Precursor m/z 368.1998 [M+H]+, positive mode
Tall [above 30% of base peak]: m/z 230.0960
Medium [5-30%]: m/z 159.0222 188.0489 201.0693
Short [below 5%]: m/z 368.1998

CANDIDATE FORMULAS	C18H29N3O3S (-1.2 ppm), C19H22FN7 (+1.2 ppm), C26H25NO (-3.0 ppm), C18H32ClF2NS (+3.6 ppm), C18H26FN3O4 (+4.9 ppm); 22 CHNOPSFCl formulas within 5 ppm
FORMULA	C18H29N3O3S
FRAGMENTS	230.0960 C9H16N3O2S+; 201.0693 C8H13N2O2S+; 188.0489 C6H10N3O2S+; 159.0222 C5H7N2O2S+
SMILES	Cc1nn(C(C)C)c(C)c1S(=O)(=O)N1CC2(CCOCC2)C1C1CC1
INSTRUMENT	Orbitrap ID-X
COLLISION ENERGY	NCE 30
